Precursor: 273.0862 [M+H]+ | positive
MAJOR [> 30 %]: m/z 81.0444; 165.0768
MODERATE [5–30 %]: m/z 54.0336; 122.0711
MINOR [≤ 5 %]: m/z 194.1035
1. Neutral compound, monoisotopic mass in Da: 272.0789
2. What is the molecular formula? C9H13ClN6O2
3. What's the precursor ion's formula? C9H14ClN6O2+
4. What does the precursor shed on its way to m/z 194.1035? CH2ClNO
5. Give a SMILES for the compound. Cc1ncc(CNC(=O)N(CCCl)N=O)c(N)n1
6. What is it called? Nimustine
7. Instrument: Orbitrap ID-X
8. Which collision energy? stepped or merged NCE 15/20/60
